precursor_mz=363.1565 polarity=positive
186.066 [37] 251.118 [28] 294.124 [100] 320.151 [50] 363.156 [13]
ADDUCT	[M+H]+
CANDIDATE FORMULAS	C19H18N6O2 (+0.3 ppm), C11H19F5N6O2 (+0.7 ppm), C12H28Cl2N4O4 (+1.3 ppm), C13H24Cl2N8 (-2.4 ppm); 45 CHNOPSFCl formulas within 5 ppm
FORMULA	C19H18N6O2
PRECURSOR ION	C19H19N6O2+
SMILES	c1c(NC(=O)c2ccccc2Cn2cncn2)ccc2c1CCN2C(N)=O
INSTRUMENT	Orbitrap ID-X
COLLISION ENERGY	15% (normalized)
